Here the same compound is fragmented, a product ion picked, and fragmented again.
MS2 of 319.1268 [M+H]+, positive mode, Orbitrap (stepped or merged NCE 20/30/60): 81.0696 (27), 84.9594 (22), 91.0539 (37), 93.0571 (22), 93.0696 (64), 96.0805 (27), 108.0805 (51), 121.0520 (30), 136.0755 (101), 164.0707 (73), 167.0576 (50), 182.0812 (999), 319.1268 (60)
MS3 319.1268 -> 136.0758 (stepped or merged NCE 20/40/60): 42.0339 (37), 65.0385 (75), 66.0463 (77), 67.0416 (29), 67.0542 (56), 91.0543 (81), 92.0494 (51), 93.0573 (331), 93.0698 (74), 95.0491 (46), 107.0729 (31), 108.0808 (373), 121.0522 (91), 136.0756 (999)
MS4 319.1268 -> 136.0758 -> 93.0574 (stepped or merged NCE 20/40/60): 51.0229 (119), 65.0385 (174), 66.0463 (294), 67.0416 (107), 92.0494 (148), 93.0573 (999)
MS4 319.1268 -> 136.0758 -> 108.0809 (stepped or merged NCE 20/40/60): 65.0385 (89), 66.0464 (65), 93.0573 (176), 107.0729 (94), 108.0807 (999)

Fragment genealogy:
C14H18F3N2O3+ -(C6H8F3NO2)-> C8H10NO+ -(C2H3O)-> C6H7N+
C14H18F3N2O3+ -(C6H8F3NO2)-> C8H10NO+ -(CO)-> C7H10N+
Formula: C14H17F3N2O3
Smiles: CC(C)c1ccc(C(=O)N2CCOC(C(F)(F)F)C2)c(=O)[nH]1
